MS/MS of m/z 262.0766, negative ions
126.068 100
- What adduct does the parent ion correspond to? [M-H]-
- Give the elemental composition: C11H13N5OS
- Functional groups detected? urea; pyridine
- Which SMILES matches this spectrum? CCN(C)C(=O)Nc1nnc(-c2ccccn2)s1
- MS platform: Bruker timsTOF Pro 2
- Collision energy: 40 eV
- Collision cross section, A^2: 163.0
